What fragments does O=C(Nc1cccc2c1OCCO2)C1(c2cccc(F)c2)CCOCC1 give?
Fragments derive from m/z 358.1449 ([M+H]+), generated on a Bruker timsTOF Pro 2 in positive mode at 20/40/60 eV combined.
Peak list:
103.0554[34]  109.0459[452]  121.0457[66]  123.0612[113]  129.0711[38]  133.0457[29]  134.0535[40]  135.0613[160]  146.0537[115]  149.0769[428]  151.0925[35]  152.0715[151]  161.0771[190]  179.0877[999]  358.1465[166]
